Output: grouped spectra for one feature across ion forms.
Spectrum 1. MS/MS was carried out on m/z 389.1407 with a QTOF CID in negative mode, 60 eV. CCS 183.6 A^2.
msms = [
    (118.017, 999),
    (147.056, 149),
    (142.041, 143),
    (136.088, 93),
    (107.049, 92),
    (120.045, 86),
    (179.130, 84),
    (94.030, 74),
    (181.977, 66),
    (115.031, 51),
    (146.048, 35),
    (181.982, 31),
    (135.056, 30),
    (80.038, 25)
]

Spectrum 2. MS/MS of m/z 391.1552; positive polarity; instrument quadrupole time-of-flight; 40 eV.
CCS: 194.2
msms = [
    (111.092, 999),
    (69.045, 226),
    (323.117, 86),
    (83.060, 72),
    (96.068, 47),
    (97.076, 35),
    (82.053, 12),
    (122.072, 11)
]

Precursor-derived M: 390.1480 from 389.1407 as [M-H]-, 390.1479 from 391.1552 as [M+H]+.
Question: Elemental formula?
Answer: C17H22N6O3S
Question: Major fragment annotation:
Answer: from the [M+H]+ precursor, 323.117 C14H19N4O3S+, 111.092 C6H11N2+, 96.068 C5H8N2+, 83.060 C4H7N2+, 69.045 C3H5N2+
Question: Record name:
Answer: 1-ethyl-4-({3-ethyl-[1,2]oxazolo[5,4-b]pyridin-5-yl}sulfonyl)-2-(1H-imidazol-2-yl)piperazine
Question: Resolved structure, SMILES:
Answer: CCc1noc2ncc(S(=O)(=O)N3CCN(CC)C(c4ncc[nH]4)C3)cc12
